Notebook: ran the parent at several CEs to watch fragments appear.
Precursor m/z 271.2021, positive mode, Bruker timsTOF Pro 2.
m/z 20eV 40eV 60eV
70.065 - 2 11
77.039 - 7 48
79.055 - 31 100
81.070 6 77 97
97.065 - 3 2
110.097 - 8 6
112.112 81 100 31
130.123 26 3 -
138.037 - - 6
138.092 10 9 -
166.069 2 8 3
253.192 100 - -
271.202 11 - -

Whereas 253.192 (C14H25N2O2+) is the most intense fragment under gentle conditions, 79.055 (C6H7+) prevails under harsh ones.
adduct	[M+H]+
fragments	253.192 C14H25N2O2+; 138.092 C8H12NO+; 130.123 C7H16NO+; 112.112 C7H14N+; 81.070 C6H9+; 79.055 C6H7+; 70.065 C4H8N+
formula	C14H26N2O3
smiles	C1(NC(=O)N(C)CC2(O)CCCC2)CCCOCC1
